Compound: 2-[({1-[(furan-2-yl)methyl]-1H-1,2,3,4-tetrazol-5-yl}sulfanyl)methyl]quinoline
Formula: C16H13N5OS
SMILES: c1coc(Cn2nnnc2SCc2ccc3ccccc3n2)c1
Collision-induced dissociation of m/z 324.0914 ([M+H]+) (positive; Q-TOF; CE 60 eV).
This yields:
strong (30-100%)	81.033 [C5H5O+] 128.050 [C9H6N+] 130.065 [C9H8N+]
medium (5-30%)	77.038 [C6H5+] 101.038 115.054 116.062 142.065 [C10H8N+] 143.074 [C10H9N+] 174.038 [C10H8NS+] 186.038
weak (0-5%)	172.022 [C10H6NS+]
Ion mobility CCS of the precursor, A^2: 170.9
